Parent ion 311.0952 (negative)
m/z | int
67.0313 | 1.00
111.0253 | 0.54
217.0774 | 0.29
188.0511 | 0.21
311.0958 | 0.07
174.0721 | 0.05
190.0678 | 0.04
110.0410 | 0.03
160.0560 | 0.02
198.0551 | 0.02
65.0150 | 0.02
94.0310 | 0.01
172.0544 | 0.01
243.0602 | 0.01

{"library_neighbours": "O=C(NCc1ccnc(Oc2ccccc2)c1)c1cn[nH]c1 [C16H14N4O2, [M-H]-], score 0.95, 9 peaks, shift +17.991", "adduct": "[M-H]-", "candidate_formulas": "C8H15ClF2N8O (-0.2 ppm), C9H18F5N2O2P (-0.4 ppm), C16H13FN4O2 (+0.7 ppm), C17H17N2O2P (-0.9 ppm), C16H21FOS2 (+2.2 ppm); 49 CHNOPSFCl formulas within 10 ppm", "formula": "C16H13FN4O2", "fragments": "190.0678 C11H9FNO-, 174.0721 C11H9FN-, 111.0253 C6H4FO-", "smiles": "O=C(NCc1ccnc(Oc2ccc(F)cc2)c1)c1cn[nH]c1", "instrument": "Bruker timsTOF Pro 2", "collision_energy": "40 eV", "ccs": "178.0"}
